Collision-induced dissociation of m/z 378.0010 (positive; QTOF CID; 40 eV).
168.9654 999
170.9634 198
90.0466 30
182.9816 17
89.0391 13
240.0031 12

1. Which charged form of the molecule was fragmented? [M+H]+
2. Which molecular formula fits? C13H16BrNO5S
3. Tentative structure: COC(=O)CCNC(=O)CS(=O)(=O)Cc1cccc(Br)c1
